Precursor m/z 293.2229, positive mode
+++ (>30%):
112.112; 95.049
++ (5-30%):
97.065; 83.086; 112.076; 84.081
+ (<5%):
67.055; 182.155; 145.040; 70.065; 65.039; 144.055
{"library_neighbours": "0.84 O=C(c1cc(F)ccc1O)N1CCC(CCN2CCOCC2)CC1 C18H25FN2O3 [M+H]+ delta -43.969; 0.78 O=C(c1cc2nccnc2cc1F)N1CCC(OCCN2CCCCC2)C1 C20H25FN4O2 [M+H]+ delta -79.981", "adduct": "[M+H]+", "formula": "C17H28N2O2", "precursor_ion": "C17H29N2O2+", "smiles": "C1(CC)CN(C(=O)C(C)C)CCC1NCc1occc1C", "instrument": "Bruker timsTOF Pro 2", "collision_energy": "40 eV", "ccs": "172.2"}
